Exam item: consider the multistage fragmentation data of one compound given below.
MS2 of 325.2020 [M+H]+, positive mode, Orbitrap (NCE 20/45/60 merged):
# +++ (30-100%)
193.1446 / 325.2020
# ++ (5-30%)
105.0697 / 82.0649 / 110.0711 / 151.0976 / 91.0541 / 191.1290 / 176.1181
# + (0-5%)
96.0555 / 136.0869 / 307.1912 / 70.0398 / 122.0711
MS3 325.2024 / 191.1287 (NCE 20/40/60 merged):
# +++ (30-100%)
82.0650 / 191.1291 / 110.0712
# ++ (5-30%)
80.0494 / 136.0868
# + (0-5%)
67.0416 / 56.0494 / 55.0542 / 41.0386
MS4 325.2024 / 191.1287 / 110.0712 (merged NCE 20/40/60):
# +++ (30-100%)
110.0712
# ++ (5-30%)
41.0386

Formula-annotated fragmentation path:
C19H25N4O+, minus C9H10O gives C10H15N4+, minus C5H7N gives C5H8N3+
formula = C19H24N4O
smiles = O=C(CCc1ccccc1)N1CCC(c2nncn2C2CC2)CC1
